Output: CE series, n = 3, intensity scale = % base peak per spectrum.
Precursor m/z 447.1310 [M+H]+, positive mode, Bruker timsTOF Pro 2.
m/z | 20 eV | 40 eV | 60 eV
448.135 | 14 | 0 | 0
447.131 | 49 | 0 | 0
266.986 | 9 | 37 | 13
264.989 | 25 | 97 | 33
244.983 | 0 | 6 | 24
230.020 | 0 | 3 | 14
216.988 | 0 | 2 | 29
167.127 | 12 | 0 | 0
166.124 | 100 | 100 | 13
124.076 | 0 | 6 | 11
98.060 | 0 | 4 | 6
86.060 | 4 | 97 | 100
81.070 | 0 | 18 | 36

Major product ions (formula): 264.989 C13H7ClFOS+, 86.060 C4H8NO+, 81.070 C6H9+. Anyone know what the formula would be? C23H24ClFN2O2S. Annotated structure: O=C(NC1CCC(N2CCCC2=O)CC1)c1c(F)cccc1Sc1ccc(Cl)cc1.
